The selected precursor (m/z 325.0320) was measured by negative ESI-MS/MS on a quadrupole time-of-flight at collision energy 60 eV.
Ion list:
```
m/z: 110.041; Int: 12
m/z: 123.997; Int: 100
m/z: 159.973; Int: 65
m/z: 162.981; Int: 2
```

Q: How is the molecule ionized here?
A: [M-H]-
Q: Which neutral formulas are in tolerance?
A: C15H13Cl2FN2O (+1.2 ppm), C16H13F3S2 (-5.5 ppm), C8H16ClFO10 (-7.1 ppm), C12H17Cl2FN2OS (-9.2 ppm); 107 CHNOPSFCl formulas within 10 ppm
Q: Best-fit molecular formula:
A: C15H13Cl2FN2O
Q: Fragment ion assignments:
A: 159.973 C6H4Cl2N-; 110.041 C6H5FN-
Q: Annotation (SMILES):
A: CC(Nc1ccc(F)cc1)C(=O)Nc1ccc(Cl)cc1Cl
